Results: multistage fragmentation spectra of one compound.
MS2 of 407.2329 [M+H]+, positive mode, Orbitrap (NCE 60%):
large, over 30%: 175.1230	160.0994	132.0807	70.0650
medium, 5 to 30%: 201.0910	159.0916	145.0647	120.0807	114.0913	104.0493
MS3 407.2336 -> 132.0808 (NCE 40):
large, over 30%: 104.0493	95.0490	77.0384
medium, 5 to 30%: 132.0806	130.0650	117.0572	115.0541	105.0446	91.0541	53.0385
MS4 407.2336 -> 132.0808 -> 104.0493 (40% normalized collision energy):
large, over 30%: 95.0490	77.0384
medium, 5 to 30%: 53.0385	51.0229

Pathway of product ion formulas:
C25H31N2O3+ -(C16H21NO3)-> C9H10N+ -(C2H4)-> C7H6N+
formula	C25H30N2O3
smiles	OC(COc1ccc2oc3c(c2c1)CCCC3)CN1CCN(c2ccccc2)CC1
